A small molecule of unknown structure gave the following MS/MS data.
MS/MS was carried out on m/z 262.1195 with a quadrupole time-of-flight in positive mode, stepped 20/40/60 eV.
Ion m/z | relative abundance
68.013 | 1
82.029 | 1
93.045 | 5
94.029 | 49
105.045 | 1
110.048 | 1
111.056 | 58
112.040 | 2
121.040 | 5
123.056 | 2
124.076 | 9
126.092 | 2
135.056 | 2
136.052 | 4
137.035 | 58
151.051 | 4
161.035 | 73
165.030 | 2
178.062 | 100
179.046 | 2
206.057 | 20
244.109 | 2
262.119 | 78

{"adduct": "[M+H]+", "neutral_mass": "261.1113", "precursor_ion": "C13H16N3O3+", "formula": "C13H15N3O3", "groups": "amide, pyridine", "smiles": "CCC(C)c1cc(C(=O)Nc2ncccc2O)on1", "name": "3-(butan-2-yl)-N-(3-hydroxypyridin-2-yl)-1,2-oxazole-5-carboxamide"}
